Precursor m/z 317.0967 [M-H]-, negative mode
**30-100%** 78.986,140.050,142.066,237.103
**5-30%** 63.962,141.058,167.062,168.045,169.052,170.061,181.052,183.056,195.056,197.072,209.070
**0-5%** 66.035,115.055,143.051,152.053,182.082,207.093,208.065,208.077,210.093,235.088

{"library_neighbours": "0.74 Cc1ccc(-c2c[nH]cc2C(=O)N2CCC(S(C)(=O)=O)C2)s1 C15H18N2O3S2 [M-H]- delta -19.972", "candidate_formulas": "C16H18N2O3S (+0.5 ppm), C14H20F2N2S2 (+1.2 ppm), C24H14O (-1.5 ppm), C13H16F6O2 (-4.6 ppm), C17H19O4P (+5.9 ppm); 64 CHNOPSFCl formulas within 10 ppm", "formula": "C16H18N2O3S", "smiles": "CS(=O)(=O)C1CCN(C(=O)c2c[nH]cc2-c2ccccc2)C1", "instrument": "Bruker timsTOF Pro 2", "collision_energy": "60 eV", "ccs": "171.5"}
